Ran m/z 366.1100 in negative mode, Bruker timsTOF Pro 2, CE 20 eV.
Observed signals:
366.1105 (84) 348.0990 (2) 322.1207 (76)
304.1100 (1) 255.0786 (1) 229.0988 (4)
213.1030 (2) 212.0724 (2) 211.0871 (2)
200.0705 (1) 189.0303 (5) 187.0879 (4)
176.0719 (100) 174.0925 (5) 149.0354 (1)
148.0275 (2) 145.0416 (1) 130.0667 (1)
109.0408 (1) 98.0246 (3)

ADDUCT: [M-H]-
NEUTRAL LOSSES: CO2 (carbon dioxide) to 322.1207
FORMULA: C19H17N3O5
SMILES: O=C(O)C1Cc2ccccc2CN1C(=O)CCc1nc(-c2ccoc2)no1
